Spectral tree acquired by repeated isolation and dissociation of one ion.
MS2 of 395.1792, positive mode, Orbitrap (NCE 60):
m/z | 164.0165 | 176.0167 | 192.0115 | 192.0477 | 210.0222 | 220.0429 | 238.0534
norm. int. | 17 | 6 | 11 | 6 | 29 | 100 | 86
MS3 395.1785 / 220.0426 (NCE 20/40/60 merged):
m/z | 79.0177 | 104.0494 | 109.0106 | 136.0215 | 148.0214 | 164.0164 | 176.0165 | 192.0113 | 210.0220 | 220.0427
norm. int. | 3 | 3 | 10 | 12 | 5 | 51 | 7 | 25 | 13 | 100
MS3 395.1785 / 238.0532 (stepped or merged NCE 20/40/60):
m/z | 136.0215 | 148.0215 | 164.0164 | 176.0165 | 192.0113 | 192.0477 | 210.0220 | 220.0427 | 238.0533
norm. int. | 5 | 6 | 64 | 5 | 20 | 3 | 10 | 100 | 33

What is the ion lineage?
C23H27N2O2S+, minus C12H17N gives C11H10NO2S+
Adduct	[M+H]+
Formula	C23H26N2O2S
Smiles	CCn1ccc2sc(C)c(C(=O)N3CCC(Cc4ccccc4)CC3)c2c1=O
Name	3-(4-BENZYLPIPERIDINE-1-CARBONYL)-5-ETHYL-2-METHYL-4H,5H-THIENO[3,2-C]PYRIDIN-4-ONE
